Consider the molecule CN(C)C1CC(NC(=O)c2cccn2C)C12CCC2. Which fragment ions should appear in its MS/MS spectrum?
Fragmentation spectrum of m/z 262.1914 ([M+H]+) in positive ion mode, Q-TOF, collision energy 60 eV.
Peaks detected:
78.034 / 61 C5H4N+
80.050 / 390 C5H6N+
82.065 / 25 C5H8N+
91.055 / 22 C7H7+
94.066 / 46 C6H8N+
108.045 / 999 C6H6NO+
Collision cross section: 162.7
